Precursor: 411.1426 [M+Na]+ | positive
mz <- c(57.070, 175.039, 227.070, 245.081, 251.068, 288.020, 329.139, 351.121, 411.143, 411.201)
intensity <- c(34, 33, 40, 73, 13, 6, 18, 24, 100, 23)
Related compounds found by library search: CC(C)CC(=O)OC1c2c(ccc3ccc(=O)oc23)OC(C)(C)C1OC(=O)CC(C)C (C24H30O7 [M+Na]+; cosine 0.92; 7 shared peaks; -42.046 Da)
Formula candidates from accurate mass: C15H26ClN6O2P (-2.5 ppm), C21H24O7 (+3.0 ppm), C18H29Cl2F3O (-3.5 ppm); 57 CHNOPSFCl formulas within 5 ppm
Molecular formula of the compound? C21H24O7
Determine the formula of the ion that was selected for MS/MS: C21H24NaO7+
MS2 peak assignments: 245.081 C14H13O4+; 227.070 C14H11O3+; 57.070 C4H9+
SMILES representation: CCC(C)C(=O)OC1C(OC(C)=O)c2c(ccc3ccc(=O)oc23)OC1(C)C
Identify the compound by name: Visnadine
Which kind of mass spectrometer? Orbitrap ID-X
Which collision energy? merged NCE 20/30/60
